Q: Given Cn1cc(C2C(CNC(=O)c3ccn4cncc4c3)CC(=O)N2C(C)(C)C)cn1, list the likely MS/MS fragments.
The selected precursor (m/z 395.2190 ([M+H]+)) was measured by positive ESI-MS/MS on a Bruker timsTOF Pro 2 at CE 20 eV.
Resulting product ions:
#mz	int	Ion
145.0403	0.076	C8H5N2O+
162.0671	0.035	C8H8N3O+
166.0981	0.131	C8H12N3O+
174.0667	0.467	C9H8N3O+
178.0981	0.848	C9H12N3O+
222.1605	0.239	C12H20N3O+
234.1607	0.964	C13H20N3O+
257.1022	0.045	C13H13N4O2+
339.1558	0.275	C17H19N6O2+
395.2196	1.000	C21H27N6O2+
